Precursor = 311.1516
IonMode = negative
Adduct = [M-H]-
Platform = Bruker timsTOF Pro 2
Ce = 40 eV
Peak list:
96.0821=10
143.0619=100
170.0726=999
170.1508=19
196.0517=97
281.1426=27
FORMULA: C17H20N4O2
GROUPS: alcohol, urea, benzene ring, pyrrolidine, pyrimidine
SMILES: CC1CCN(C(=O)Nc2cnc(-c3ccccc3)nc2)C1CO
